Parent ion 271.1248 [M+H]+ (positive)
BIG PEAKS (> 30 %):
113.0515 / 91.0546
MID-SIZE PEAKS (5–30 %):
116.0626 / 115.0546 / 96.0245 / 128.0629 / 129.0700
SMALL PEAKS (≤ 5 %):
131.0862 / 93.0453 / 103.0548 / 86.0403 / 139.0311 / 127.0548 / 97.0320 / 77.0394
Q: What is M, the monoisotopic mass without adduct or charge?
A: 270.1168
Q: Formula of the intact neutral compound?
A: C16H15FN2O
Q: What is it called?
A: 2-cyclopropyl-N-(3-fluoropyridin-4-yl)-2-phenylacetamide
Q: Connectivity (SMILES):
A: O=C(Nc1ccncc1F)C(c1ccccc1)C1CC1
Q: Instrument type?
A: Bruker timsTOF Pro 2
Q: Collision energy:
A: 60 eV
Q: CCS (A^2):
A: 165.8
